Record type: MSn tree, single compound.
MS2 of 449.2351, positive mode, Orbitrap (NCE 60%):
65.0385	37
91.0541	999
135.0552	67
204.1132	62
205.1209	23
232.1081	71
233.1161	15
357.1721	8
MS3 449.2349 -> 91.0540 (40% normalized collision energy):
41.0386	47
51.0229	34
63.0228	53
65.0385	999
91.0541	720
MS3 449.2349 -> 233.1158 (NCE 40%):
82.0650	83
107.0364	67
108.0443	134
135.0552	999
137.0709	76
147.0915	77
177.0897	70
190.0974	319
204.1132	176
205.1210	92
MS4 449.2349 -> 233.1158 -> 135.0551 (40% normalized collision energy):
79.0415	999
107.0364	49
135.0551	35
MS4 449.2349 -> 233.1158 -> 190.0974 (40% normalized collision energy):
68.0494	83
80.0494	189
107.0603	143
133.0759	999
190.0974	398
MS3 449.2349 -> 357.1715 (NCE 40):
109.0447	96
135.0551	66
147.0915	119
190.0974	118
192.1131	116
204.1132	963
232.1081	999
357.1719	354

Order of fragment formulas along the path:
C26H30FN4O2+ -(C19H23FN4O2)-> C7H7+
C26H30FN4O2+ -(C14H15FN)-> C12H15N3O2+ -(C5H8NO)-> C7H7N2O+
C26H30FN4O2+ -(C14H15FN)-> C12H15N3O2+ -(C2H3O)-> C10H12N3O+
C26H30FN4O2+ -(C4H9FO)-> C22H21N4O+
Q: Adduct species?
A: [M+H]+
Q: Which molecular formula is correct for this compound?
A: C26H29FN4O2
Q: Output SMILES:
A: C(C)(C)c1nc2c(c(=O)n1CC(=O)NCc1ccc(F)cc1)CCN(Cc1ccccc1)C2
